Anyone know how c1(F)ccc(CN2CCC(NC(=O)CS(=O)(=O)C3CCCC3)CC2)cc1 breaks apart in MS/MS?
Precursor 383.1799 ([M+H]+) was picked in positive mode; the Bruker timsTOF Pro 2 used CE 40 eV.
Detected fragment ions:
S (over 30%): 109.045 [C7H6F+]
M (5 to 30%): 192.119 [C12H15FN+],82.066 [C5H8N+]
W (up to 5%): 383.181 [C19H28FN2O3S+],251.156 [C14H20FN2O+],83.030
Collision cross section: 189.4
